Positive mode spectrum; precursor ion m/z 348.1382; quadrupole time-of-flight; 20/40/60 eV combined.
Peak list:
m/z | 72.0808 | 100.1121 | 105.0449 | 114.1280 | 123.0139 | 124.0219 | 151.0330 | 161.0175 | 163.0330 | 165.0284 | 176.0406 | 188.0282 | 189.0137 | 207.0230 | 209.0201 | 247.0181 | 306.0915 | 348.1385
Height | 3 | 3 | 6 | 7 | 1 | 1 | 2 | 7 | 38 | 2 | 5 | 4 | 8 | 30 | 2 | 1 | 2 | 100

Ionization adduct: [M+H]+. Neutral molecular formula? C17H21N3O3S. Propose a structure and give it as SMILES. CC(C)N(C(=O)COC(=O)c1cnc(-c2ccncc2)s1)C(C)C.
